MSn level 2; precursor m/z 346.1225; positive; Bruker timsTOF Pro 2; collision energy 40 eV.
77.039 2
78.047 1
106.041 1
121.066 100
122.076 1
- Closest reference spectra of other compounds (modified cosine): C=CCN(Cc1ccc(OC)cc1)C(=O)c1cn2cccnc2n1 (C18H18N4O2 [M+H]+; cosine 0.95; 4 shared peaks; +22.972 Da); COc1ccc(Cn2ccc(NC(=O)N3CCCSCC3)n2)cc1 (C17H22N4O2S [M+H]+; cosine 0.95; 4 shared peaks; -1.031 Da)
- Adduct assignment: [M+H]+
- Formulas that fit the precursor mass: C17H19N3O3S (+1.5 ppm), C14H17F6NO2 (-3.3 ppm), C22H16FNO2 (-3.7 ppm), C9H15F4N7O3 (-5.9 ppm); 73 CHNOPSFCl formulas within 10 ppm
- What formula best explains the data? C17H19N3O3S
- Main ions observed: 121.066 C8H9O+
- What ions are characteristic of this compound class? 121.066 = methoxybenzyl
- Groups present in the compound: amide; methoxy; benzene ring; thiazole
- Can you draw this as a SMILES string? COc1ccc(CN(C(=O)c2csc(NC(C)=O)n2)C2CC2)cc1
